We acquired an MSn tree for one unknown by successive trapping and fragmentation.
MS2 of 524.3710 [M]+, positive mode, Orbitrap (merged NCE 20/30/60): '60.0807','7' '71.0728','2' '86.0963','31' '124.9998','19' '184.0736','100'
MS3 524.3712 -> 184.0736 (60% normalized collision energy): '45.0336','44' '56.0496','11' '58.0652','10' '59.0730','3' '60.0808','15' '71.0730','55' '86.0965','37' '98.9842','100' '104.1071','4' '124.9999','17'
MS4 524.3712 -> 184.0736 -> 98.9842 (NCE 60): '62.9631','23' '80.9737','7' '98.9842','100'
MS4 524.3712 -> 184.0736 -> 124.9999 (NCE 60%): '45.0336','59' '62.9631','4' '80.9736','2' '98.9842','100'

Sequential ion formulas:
C26H55NO7P+ -(C21H40O3)-> C5H15NO4P+ -(C5H11N)-> H4O4P+
C26H55NO7P+ -(C21H40O3)-> C5H15NO4P+ -(C3H9N)-> C2H6O4P+
FORMULA	C26H55NO7P+
SMILES	CCCCCCCCCCCCCCCCOCC(COP(=O)(O)OCC[N+](C)(C)C)OC(C)=O
NAME	Platelet activating factor
